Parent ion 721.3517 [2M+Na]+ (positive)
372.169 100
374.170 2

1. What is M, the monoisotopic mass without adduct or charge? 349.1802
2. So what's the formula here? C18H24FN3O3
3. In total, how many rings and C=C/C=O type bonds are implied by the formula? 8
4. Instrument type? Bruker timsTOF Pro 2
5. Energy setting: 20/40/60 eV combined
6. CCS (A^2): 256.1
